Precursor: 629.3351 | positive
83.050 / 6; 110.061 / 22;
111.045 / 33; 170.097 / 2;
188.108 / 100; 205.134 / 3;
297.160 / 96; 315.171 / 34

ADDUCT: [2M+H]+
FORMULA: C18H22N2O3
SMILES: CC(NCc1ccc(CO)o1)c1cccc(N2CCCC2=O)c1
NAME: 1-{3-[1-({[5-(hydroxymethyl)furan-2-yl]methyl}amino)ethyl]phenyl}pyrrolidin-2-one
INSTRUMENT: Bruker timsTOF Pro 2
COLLISION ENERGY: 20/40/60 eV combined
CCS: 240.7
